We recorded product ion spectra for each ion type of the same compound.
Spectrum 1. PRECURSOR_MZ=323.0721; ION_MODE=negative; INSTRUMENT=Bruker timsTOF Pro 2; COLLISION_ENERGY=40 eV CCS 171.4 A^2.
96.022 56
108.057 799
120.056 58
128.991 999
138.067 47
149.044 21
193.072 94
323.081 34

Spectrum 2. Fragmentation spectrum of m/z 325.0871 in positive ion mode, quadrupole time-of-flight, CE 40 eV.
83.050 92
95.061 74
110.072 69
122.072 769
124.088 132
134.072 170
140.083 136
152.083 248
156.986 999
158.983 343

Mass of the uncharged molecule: 324.0794 from 323.0721 as [M-H]-, 324.0798 from 325.0871 as [M+H]+.
Formula	C14H14ClFN4O2
Fragments	from the [M+H]+ precursor, 156.986 C7H3ClFO+; 83.050 C5H7O+
Smiles	O=C(NCC1CCOC1c1ncn[nH]1)c1cccc(Cl)c1F
